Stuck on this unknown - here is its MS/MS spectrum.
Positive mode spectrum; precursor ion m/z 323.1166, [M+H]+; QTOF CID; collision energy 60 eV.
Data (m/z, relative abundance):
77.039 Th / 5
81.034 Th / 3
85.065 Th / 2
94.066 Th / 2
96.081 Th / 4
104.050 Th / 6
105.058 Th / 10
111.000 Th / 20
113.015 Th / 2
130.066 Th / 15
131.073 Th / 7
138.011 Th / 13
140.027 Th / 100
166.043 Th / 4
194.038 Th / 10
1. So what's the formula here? C16H19ClN2O3
2. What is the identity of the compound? methyl 2-{[1-(3-chlorophenyl)-2-oxopyrrolidin-3-yl]amino}-2-cyclopropylacetate
3. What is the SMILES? C1CC1C(NC1CCN(c2cccc(Cl)c2)C1=O)C(=O)OC
